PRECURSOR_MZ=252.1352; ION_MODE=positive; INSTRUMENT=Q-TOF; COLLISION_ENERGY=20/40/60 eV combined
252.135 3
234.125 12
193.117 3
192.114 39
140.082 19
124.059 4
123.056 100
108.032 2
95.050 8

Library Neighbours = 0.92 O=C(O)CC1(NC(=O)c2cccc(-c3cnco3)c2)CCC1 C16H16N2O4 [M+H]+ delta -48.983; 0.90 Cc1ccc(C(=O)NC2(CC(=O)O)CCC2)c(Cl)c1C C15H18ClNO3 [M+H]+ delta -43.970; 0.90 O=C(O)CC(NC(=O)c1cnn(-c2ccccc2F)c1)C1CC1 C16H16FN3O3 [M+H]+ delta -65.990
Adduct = [M+H]+
Candidate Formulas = C9H18FN3O4 (-0.8 ppm), C11H22ClNO3 (-3.6 ppm), C12H17N3O3 (+3.7 ppm), C10H19F2N3S (+4.6 ppm); 9 CHNOPSFCl formulas within 10 ppm
Formula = C12H17N3O3
Smiles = CCc1cc(C(=O)NC2(CC(=O)O)CCC2)n[nH]1
Name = 2-[1-(5-ethyl-1H-pyrazole-3-amido)cyclobutyl]acetic acid
